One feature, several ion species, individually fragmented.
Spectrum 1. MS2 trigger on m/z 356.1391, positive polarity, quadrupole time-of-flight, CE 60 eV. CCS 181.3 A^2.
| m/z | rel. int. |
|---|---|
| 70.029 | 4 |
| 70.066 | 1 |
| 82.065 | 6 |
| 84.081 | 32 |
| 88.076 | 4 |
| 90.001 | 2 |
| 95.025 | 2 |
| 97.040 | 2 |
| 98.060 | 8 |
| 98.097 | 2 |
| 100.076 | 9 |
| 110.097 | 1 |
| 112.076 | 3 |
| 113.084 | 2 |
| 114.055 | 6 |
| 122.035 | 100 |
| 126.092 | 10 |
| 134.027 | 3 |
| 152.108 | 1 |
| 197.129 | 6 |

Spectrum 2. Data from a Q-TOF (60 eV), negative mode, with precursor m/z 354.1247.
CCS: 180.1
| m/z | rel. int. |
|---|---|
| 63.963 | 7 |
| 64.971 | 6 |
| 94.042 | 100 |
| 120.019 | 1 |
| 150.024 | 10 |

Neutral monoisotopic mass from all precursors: 355.1318 from 356.1391 as [M+H]+, 355.1320 from 354.1247 as [M-H]-.
Question: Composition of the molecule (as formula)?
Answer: C14H21N5O4S
Question: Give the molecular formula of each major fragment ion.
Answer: from the [M+H]+ precursor, 122.035 C5H4N3O+; 100.076 C5H10NO+; 98.060 C5H8NO+; 84.081 C5H10N+; 82.065 C5H8N+
Question: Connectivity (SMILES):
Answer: O=C(Nc1ccnnc1)N1CCCC(S(=O)(=O)N2CCOCC2)C1
